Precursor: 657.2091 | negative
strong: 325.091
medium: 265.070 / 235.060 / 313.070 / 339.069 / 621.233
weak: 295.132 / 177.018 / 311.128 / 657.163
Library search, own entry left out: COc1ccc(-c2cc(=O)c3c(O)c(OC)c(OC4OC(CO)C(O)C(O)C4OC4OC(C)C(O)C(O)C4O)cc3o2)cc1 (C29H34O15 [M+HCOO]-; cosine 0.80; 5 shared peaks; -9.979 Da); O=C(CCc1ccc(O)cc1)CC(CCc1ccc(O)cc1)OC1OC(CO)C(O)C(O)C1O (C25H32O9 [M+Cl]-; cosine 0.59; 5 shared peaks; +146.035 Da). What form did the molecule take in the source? [M+Cl]-. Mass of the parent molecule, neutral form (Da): 622.2414. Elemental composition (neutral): C34H38O11. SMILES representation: O=C(CCc1ccc(O)cc1)CC(CCc1ccc(O)cc1)OC1OC(COC(=O)C=Cc2ccc(O)cc2)C(O)C(O)C1O. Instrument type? Orbitrap ID-X. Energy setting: 15% (normalized).
